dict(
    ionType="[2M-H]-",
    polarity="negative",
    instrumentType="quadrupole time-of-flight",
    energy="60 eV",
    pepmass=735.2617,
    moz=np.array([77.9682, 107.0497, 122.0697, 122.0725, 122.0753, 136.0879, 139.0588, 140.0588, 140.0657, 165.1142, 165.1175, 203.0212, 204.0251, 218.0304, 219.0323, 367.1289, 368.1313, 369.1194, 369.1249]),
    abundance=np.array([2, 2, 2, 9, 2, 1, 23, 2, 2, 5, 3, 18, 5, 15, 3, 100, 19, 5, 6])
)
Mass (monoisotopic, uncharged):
368.1341
Which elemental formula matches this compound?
C16H24N4O2S2
double_bond_equivalents:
7
Proposed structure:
CN1CCN(S(=O)(=O)c2ccc(C(C)(C)C)s2)CC1c1ncc[nH]1
